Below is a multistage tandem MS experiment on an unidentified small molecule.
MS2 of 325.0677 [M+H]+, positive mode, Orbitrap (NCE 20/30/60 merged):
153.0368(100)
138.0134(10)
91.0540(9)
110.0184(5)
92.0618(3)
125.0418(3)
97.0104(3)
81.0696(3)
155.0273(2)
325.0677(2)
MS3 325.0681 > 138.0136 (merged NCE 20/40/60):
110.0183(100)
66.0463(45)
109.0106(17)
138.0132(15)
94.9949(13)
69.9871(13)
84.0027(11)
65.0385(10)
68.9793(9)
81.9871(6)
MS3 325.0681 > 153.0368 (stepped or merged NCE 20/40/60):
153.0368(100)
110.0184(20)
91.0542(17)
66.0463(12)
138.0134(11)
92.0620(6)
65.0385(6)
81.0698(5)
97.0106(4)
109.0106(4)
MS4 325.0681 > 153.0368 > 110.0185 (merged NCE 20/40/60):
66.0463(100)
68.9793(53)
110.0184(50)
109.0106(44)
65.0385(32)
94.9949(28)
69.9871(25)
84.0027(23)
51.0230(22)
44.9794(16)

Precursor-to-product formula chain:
C14H17N2O3S2+ -(C7H11N2O2S)-> C7H6OS+
C14H17N2O3S2+ -(C6H8N2O2S)-> C8H9OS+ -(C2H3O)-> C6H6S+
FORMULA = C14H16N2O3S2
SMILES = CCc1sc(C(=O)NCc2nc(C)c(C(=O)O)s2)cc1C
